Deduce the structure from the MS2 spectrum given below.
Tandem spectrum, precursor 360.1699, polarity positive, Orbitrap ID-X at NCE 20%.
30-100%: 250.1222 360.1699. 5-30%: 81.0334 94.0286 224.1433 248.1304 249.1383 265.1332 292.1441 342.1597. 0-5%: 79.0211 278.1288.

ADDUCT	[M+H]+
NEUTRAL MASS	359.1634
PRECURSOR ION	C22H22N3O2+
FRAGMENTS	250.1222 C17H16NO+; 249.1383 C17H17N2+; 94.0286 C5H4NO+
FORMULA	C22H21N3O2
RDBE	14
GROUPS	amide; aniline nitrogen; benzene ring; furan
SMILES	N1(c2cccc(C(=O)NN=Cc3ccco3)c2)Cc2cc(C)c(C)cc2C1
